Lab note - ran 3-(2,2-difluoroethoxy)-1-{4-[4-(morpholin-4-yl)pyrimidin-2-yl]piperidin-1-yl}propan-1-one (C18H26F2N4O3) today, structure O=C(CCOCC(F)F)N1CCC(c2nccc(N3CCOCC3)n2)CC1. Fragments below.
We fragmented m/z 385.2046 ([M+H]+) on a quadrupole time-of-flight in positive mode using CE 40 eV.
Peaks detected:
- 303.182[100] [C16H23N4O2+]
- 249.171[59] [C13H21N4O+]
- 232.145[34] [C13H18N3O+]
- 385.206[27] [C18H27F2N4O3+]
- 247.156[13]
- 95.031[5] [C3H5F2O+]
- 275.150[3] [C14H19N4O2+]
- 261.171[3] [C14H21N4O+]
- 220.145[2] [C12H18N3O+]
- 206.128[2] [C11H16N3O+]
CCS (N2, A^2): 188.8
